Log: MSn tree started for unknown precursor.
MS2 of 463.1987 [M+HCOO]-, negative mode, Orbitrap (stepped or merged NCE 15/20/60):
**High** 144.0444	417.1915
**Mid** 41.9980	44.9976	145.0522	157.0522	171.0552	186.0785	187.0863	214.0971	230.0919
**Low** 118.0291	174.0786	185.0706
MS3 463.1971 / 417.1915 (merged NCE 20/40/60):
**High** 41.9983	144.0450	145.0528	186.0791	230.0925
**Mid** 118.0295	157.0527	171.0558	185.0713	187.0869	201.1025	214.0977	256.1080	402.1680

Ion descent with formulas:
C25H27N4O5-, minus CH2O2 gives C24H25N4O3-
Elemental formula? C24H26N4O3. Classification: Organoheterocyclic compounds > Azoles > Pyrazoles. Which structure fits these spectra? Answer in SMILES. COc1ccc(-c2n[nH]c(C)c2CC(=O)NCCc2c[nH]c3ccc(OC)cc23)cc1.
